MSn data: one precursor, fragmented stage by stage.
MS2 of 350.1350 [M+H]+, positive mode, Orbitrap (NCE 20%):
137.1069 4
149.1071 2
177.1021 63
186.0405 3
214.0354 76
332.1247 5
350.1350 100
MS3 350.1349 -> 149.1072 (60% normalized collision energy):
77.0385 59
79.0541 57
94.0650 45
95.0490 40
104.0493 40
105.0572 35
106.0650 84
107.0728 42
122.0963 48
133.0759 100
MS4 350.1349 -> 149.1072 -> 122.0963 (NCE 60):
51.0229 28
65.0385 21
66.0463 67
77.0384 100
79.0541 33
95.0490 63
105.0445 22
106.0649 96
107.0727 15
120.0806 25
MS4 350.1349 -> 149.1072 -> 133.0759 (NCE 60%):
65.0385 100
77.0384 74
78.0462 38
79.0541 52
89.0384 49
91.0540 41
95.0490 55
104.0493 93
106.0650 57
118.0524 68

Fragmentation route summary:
C17H24N3OS2+ -(C8H11NOS2)-> C9H13N2+ -(CHN)-> C8H12N+
C17H24N3OS2+ -(C8H11NOS2)-> C9H13N2+ -(CH4)-> C8H9N2+
Proposed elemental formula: C17H23N3OS2
SMILES: CN(C)c1ccc(NC(=O)CSc2nc(C(C)(C)C)cs2)cc1
